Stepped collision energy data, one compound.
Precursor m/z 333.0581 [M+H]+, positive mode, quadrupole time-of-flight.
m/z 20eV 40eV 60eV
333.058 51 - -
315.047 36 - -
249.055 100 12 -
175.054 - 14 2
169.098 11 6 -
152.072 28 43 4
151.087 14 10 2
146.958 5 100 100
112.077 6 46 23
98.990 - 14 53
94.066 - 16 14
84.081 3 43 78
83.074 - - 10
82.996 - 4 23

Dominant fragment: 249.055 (C8H13N2O5S+) at low energy, 146.958 (C4H3O2S2+) at high energy.
fragments	315.047 C12H15N2O4S2+; 249.055 C8H13N2O5S+; 175.054 C6H11N2O2S+; 169.098 C8H13N2O2+; 152.072 C8H10NO2+; 151.087 C8H11N2O+; 146.958 C4H3O2S2+; 112.077 C6H10NO+
formula	C12H16N2O5S2
smiles	O=C(O)C1CCCN(C(=O)CNS(=O)(=O)c2cccs2)C1
